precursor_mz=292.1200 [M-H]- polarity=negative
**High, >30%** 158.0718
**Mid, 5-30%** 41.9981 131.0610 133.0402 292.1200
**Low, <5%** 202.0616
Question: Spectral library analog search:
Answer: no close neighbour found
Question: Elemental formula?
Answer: C16H15N5O
Question: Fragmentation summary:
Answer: 158.0718 C9H8N3-, 133.0402 C7H5N2O-, 41.9981 CNO-
Question: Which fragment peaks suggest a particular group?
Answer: 41.9981 = cyanate
Question: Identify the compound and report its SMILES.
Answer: Cc1cc(NC(=O)c2cncc(-c3cnn(C)c3)c2)ccn1
Question: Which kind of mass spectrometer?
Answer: Orbitrap ID-X
Question: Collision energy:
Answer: 45% (normalized)
